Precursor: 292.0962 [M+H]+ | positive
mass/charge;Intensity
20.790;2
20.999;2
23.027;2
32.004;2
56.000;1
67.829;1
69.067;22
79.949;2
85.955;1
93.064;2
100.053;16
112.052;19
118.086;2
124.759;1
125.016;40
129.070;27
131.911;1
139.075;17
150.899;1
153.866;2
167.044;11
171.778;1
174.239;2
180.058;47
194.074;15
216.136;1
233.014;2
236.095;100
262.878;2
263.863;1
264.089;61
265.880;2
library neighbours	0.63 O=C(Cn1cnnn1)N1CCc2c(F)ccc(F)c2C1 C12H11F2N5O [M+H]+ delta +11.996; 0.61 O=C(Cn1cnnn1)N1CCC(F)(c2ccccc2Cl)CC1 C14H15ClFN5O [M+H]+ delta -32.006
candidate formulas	C13H14ClN5O (+0.8 ppm), C11H10FN7O2 (+3.2 ppm), C12H19Cl2N3O (-5.5 ppm), C14H9N7O (+7.1 ppm); 41 CHNOPSFCl formulas within 10 ppm
formula	C13H14ClN5O
fragments	194.074 C11H13ClN+, 180.058 C10H11ClN+, 129.070 C10H9+, 125.016 C7H6Cl+
diagnostic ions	125.016 = chlorobenzyl
smiles	O=C(Cn1cnnn1)N1CC(Cc2ccccc2Cl)C1
instrument	Bruker timsTOF Pro 2
collision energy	20 eV
ccs	261.6
